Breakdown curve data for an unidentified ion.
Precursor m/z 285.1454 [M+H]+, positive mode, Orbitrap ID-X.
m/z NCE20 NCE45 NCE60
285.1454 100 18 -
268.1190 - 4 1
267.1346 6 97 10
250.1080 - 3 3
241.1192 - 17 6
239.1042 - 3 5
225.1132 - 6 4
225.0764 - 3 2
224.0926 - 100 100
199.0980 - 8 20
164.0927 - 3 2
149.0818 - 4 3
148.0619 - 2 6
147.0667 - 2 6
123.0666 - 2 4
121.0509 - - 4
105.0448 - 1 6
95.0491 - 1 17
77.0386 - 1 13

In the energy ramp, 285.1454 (C14H17N6O+) starts as the base peak and 224.0926 (C12H10N5+) ends as it.
- Formula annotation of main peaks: 267.1346 C14H15N6+, 241.1192 C12H13N6+, 224.0926 C12H10N5+, 77.0386 C6H5+
- Formula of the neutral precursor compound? C14H16N6O
- What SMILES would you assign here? n1c(NCCO)nc(Nc2ccccc2)c2cnn(C)c12
